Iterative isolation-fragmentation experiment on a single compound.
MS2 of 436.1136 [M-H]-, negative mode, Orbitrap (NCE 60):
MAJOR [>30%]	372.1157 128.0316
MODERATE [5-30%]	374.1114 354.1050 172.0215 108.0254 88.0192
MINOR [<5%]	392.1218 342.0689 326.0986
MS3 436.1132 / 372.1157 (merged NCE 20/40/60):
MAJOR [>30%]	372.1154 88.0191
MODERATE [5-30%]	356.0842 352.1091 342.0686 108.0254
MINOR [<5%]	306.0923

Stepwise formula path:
C22H21ClF2NO4-, minus CHFO2 gives C21H20ClFNO2-
Formula	C22H22ClF2NO4
Class	Benzene and substituted derivatives / Anilides
Smiles	N(C(=O)c1cc2c(c(Cl)c1O)C(C)(C)CCC2(C)C)c1cc(F)c(C(=O)O)c(F)c1
